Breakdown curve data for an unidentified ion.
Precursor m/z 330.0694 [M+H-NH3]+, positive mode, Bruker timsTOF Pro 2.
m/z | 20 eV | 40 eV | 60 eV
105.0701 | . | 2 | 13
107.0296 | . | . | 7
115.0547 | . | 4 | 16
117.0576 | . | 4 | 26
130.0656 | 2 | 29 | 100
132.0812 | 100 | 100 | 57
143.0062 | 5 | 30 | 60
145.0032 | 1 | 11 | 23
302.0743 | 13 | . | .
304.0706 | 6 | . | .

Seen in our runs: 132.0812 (C9H10N+) tops the low-energy scan, 130.0656 (C9H8N+) tops the high-energy scan.
1. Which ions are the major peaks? 302.0743 C17H14ClFNO+; 143.0062 C7H5ClF+; 132.0812 C9H10N+; 130.0656 C9H8N+; 117.0576 C8H7N+; 115.0547 C9H7+; 105.0701 C8H9+
2. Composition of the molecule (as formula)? C18H16ClFN2O2
3. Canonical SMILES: NC(=O)C1Cc2ccccc2CN1C(=O)Cc1c(F)cccc1Cl
